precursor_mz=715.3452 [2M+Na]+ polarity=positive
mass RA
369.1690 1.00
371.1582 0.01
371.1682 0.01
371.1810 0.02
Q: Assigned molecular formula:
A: C21H22N4O
Q: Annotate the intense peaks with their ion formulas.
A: 369.1690 C21H22N4NaO+
Q: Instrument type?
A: Bruker timsTOF Pro 2
Q: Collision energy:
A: 40 eV
Q: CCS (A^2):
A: 283.9
